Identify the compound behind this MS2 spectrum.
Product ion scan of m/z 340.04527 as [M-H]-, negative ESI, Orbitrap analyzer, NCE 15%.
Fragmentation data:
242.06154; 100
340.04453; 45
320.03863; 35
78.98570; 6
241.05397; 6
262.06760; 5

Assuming [M-H]-, subtracting the adduct gives 340.04527 + 1.0073 = 341.0525 Da for the neutral.
53 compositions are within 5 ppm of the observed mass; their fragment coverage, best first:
C10H14ClF2N5O2S +0.2 ppm, 100%
C18H12FNO3S +1.0 ppm, 100%
C15H13F2NO4S -2.3 ppm, 100%
Both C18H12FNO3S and C15H13F2NO4S rationalize the MS/MS pattern to the same extent, and the correct formula is C15H13F2NO4S (-2.3 ppm, RDBE 9).
Fragment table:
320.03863 C15H11FNO4S-, loss of hydrogen fluoride (FH)
262.06760 C14H10F2NO2-, loss of CH2O2S
242.06154 C14H9FNO2-, loss of CH3FO2S
241.05397 C14H8FNO2-, loss of CH4FO2S
78.98570 CH3O2S-, loss of C14H9F2NO2
Match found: C15H13F2NO4S / CC(=O)c1ccc(NS(C)(=O)=O)c(Oc2ccc(F)cc2F)c1
Can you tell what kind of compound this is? Diphenylethers
